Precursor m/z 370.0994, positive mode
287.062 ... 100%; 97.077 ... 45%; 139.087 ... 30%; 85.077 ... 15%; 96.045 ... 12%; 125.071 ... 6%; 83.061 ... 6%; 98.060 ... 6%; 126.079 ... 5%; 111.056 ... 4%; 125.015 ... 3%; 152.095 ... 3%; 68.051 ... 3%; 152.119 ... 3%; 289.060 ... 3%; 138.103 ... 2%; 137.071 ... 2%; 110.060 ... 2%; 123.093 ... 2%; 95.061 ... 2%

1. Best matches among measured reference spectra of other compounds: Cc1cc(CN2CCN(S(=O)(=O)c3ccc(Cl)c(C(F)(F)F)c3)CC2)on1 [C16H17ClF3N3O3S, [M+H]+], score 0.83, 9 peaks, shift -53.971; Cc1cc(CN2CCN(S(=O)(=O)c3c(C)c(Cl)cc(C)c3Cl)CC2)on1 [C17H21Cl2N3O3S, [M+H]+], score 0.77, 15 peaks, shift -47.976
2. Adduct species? [M+H]+
3. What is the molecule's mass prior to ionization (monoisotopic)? 369.0914
4. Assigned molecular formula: C16H20ClN3O3S
5. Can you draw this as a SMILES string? Cc1cc(CN2CCN(S(=O)(=O)c3cc(Cl)ccc3C)CC2)on1
6. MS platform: Bruker timsTOF Pro 2
7. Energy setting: 40 eV
8. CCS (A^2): 186.4
